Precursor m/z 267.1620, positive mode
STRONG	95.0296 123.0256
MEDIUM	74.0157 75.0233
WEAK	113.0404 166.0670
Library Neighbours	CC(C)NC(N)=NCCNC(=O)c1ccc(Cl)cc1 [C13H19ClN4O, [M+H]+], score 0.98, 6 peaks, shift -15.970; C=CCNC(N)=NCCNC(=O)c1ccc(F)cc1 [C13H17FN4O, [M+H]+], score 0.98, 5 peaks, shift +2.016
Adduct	[M+H]+
Formula	C13H19FN4O
Groups	amide; guanidine; benzene ring; aryl fluoride
Name	N-(2-{[amino(propylamino)methylidene]amino}ethyl)-4-fluorobenzamide
Smiles	CCCNC(N)=NCCNC(=O)c1ccc(F)cc1
Instrument	Bruker timsTOF Pro 2
Collision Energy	60 eV
Ccs	166.1
